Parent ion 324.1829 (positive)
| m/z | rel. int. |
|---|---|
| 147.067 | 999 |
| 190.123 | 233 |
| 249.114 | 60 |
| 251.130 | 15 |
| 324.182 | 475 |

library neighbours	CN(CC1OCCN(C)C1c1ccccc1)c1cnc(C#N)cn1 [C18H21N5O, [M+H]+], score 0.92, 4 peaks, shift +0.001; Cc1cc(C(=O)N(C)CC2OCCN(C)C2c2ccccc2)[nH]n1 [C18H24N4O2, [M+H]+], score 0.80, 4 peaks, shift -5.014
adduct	[M+H]+
formula	C18H21N5O
fragments	249.114 C15H13N4+; 190.123 C12H16NO+; 147.067 C7H7N4+
smiles	CN(CC1OCCN(C)C1c1ccccc1)c1nccnc1C#N
name	3-[methyl({[(2S,3S)-4-methyl-3-phenylmorpholin-2-yl]methyl})amino]pyrazine-2-carbonitrile
instrument	Bruker timsTOF Pro 2
collision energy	20 eV
ccs	173.1
